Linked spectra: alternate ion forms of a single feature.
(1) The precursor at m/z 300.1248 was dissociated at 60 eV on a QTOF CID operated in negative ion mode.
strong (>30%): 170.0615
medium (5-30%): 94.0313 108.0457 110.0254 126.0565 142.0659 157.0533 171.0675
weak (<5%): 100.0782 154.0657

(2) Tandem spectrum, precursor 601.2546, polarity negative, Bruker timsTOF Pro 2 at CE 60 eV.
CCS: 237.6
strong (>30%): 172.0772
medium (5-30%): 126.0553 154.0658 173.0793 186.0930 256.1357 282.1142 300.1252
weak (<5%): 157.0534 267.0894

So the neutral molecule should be 301.1321 from 300.1248 as [M-H]-, 301.1309 from 601.2546 as [2M-H]-.
1. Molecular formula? C17H19NO4
2. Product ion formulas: from the [M-H]- precursor, 170.0615 C11H8NO-; 126.0565 C6H8NO2-; 110.0254 C5H4NO2-; 108.0457 C6H6NO-; 94.0313 C5H4NO-
3. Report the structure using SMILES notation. CC(C)(CC(=O)NC(c1ccccc1)c1ccco1)C(=O)O
